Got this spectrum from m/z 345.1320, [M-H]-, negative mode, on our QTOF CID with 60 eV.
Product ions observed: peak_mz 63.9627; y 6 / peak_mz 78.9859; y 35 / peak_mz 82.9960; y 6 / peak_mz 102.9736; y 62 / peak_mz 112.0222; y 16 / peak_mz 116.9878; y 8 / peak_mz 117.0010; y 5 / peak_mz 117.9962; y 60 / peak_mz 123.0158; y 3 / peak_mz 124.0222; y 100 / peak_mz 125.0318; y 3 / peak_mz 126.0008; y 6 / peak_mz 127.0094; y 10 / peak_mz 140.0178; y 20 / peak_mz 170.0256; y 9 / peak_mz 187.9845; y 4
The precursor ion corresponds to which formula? C15H25N2O3S2-. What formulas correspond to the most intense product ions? 187.9845 C6H6NO2S2-; 140.0178 C6H6NOS-; 124.0222 C6H6NS-; 123.0158 C6H5NS-; 112.0222 C5H6NS-; 82.9960 C4H3S-; 78.9859 CH3O2S-; 63.9627 O2S-. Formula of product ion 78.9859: CH3O2S-. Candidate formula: C15H26N2O3S2. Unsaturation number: 4. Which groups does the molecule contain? amide; thiazole. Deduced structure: CCC(CC)(CC)NC(=O)Cc1sc(CS(C)(=O)=O)nc1C.
